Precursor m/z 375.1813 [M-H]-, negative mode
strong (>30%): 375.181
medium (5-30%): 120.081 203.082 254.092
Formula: C22H24N4O2
Precursor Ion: C22H23N4O2-
Fragments: 254.092 C14H12N3O2-; 203.082 C11H11N2O2-; 120.081 C8H10N-
Groups: amide; benzene ring; pyrazole
Smiles: c1cc(C)c(NC(=O)CNC(=O)c2cnn(Cc3ccccc3)c2C)c(C)c1
Instrument: Orbitrap ID-X
Collision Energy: 20% (normalized)
